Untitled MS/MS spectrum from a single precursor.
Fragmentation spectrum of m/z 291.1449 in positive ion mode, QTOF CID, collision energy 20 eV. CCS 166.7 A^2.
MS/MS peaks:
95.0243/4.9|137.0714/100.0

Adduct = [M+H]+
Neutral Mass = 290.1379
Precursor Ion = C14H19N4O3+
Fragments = 137.0714 C7H9N2O+, 95.0243 C4H3N2O+
Formula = C14H18N4O3
Rdbe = 8
Groups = amide, imide, pyrazole
Smiles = CCCn1cc(C(=O)N(C2CC2)C2CC(=O)NC2=O)cn1
